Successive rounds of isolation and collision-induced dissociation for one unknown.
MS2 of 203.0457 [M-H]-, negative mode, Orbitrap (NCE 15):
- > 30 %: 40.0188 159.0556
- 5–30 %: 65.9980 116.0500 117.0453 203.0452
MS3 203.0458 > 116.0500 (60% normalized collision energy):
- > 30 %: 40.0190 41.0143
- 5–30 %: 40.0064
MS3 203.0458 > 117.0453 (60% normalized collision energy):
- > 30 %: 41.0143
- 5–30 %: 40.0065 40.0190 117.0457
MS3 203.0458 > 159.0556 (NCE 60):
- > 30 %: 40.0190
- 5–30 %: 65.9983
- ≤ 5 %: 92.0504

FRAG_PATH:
C10H7N2O3- -(CO2)-> C9H7N2O-
FORMULA	C10H8N2O3
SMILES	c1cccc(-n2[nH]c(C(=O)O)cc2=O)c1
NAME	5-oxo-1-phenyl-2,5-dihydro-1H-pyrazole-3-carboxylic acid
